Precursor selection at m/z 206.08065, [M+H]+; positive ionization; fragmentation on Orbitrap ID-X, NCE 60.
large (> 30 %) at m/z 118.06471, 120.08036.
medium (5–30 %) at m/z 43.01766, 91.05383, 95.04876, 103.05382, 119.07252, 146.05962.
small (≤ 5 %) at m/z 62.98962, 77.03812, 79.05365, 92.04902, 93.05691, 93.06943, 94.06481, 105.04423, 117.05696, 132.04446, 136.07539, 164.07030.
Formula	C11H11NO3
Groups	carboxylic acid; amide; benzene ring
Smiles	CC(=O)N1CCc2cc(C(=O)O)ccc21
